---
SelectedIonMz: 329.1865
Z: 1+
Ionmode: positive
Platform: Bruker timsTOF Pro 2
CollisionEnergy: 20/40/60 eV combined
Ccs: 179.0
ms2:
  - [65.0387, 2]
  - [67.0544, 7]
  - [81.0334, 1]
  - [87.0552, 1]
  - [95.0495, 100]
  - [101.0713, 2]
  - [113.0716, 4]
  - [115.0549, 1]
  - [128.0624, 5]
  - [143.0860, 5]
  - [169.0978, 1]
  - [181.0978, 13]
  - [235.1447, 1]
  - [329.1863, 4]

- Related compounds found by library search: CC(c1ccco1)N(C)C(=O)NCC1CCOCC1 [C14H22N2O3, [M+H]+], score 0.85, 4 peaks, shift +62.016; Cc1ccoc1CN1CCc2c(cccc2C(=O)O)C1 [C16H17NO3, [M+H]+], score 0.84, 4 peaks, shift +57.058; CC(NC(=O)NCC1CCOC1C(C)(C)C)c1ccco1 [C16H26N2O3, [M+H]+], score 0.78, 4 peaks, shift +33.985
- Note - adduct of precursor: [M+H]+
- Which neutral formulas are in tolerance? C19H24N2O3 (+1.6 ppm), C17H26F2N2S (+2.3 ppm), C15H28F3O2P (+4.0 ppm), C12H29N2O6P (+8.8 ppm); 37 CHNOPSFCl formulas within 10 ppm
- Best-fit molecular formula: C19H24N2O3
- Write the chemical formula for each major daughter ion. 181.0978 C9H13N2O2+, 143.0860 C11H11+, 128.0624 C10H8+, 95.0495 C6H7O+, 67.0544 C5H7+
- SMILES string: CC(c1ccco1)N(C)C(=O)NCC1CCOC1c1ccccc1
